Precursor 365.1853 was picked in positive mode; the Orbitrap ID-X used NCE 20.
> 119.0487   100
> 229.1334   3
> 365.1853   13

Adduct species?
[M+H]+
Top-ranked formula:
C22H24N2O3
Output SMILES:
c1ccc2c(c1)CC(C(=O)NC1CCN(C(=O)c3ccc(C)cc3)CC1)O2
